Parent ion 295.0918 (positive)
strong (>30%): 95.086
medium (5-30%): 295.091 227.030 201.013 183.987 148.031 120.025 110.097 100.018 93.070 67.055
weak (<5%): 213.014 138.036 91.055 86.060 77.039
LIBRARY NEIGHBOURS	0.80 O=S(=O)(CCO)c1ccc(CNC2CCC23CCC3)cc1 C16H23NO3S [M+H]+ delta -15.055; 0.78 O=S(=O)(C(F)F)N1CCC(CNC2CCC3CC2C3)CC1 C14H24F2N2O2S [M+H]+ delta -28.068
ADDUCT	[M+H-H2O]+
NEUTRAL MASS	312.0944
FORMULA	C14H17FN2O3S
FRAGMENTS	227.030 C9H8FN2O2S+; 201.013 C7H6FN2O2S+; 120.025 C7H3FN+; 110.097 C7H12N+; 100.018 C7H2N+; 95.086 C7H11+; 93.070 C7H9+; 67.055 C5H7+
DIAGNOSTIC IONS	77.039 = phenyl
GROUPS	alcohol, nitrile, sulfonamide, benzene ring, aryl fluoride
NAME	2-cyano-3-fluoro-N-[2-(hydroxymethyl)-2-methylcyclopentyl]benzene-1-sulfonamide
SMILES	CC1(CO)CCCC1NS(=O)(=O)c1cccc(F)c1C#N
INSTRUMENT	Bruker timsTOF Pro 2
COLLISION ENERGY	stepped 20/40/60 eV
CCS	159.2
